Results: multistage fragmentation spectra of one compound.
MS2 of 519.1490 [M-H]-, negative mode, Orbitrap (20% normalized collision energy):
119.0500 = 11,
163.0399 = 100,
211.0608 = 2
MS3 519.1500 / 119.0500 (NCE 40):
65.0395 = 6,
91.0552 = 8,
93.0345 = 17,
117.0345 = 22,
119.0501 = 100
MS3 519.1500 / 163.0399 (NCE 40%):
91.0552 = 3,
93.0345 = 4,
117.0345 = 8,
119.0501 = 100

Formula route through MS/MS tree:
C25H27O12-, minus C17H20O11 gives C8H7O-
C25H27O12-, minus C16H20O9 gives C9H7O3-
What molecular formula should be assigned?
C25H28O12
Predicted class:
Tannins / Hydrolyzable tannins
Write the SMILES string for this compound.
COc1cc(C(=O)OCC2OC(Oc3ccccc3C=CC(=O)O)C(O)C(O)C2O)cc(OC)c1OC
